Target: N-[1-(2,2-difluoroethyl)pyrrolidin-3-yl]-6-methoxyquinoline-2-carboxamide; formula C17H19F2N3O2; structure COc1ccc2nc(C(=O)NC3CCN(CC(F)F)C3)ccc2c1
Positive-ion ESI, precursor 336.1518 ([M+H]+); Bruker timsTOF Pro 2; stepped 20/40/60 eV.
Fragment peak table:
intense [above 30% of base peak]:
158.060 336.153
moderate [5-30%]:
92.031 134.078 143.037 186.055
faint [below 5%]:
94.047 103.055 115.042 132.062
CCS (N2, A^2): 180.2
